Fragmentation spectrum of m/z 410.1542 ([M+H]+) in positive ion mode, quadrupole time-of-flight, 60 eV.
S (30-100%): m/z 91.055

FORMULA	C22H23N3O3S
SMILES	C(c1ccccc1)S(=O)(=O)N1CCC2(CC1)CC2c1nnc(-c2ccccc2)o1
NAME	1-(5-phenyl-1,3,4-oxadiazol-2-yl)-6-phenylmethanesulfonyl-6-azaspiro[2.5]octane
